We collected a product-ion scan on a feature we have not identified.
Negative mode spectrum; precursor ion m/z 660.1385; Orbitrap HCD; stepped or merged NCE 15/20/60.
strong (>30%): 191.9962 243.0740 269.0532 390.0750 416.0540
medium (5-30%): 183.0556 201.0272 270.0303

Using [M-H]-, the arithmetic 660.1385 + 1.0073 gives 661.1458 Da for M.
Taking C32H23ClF3N7O4 from the 569 candidates at 5 ppm (+0.8 ppm error, RDBE 23).
The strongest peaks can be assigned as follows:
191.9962 C8H3ClN3O-, loss of C24H19F3N4O3
183.0556 C11H7N2O-, loss of C21H15ClF3N5O3
Which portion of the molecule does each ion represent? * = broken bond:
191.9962 *Nc1ccc(-c2noc(*)n2)c(Cl)c1
Answer: EGFR-IN-8; C32H23ClF3N7O4; O=C(Nc1cccc(-c2nc(-c3ccc(NC(=O)c4cccnc4)cc3Cl)no2)c1)Nc1ccc(NC(=O)C2CC2)c(C(F)(F)F)c1
